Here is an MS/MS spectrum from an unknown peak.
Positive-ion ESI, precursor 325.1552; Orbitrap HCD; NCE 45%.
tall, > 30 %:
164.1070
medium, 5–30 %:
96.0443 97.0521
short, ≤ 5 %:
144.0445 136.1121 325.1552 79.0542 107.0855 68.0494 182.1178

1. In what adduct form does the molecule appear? [M+H]+
2. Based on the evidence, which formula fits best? C19H20N2O3
3. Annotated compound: dolasetron
4. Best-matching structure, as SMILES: O=C(OC1CC2CC3CC(C1)N2CC3=O)c1c[nH]c2ccccc12
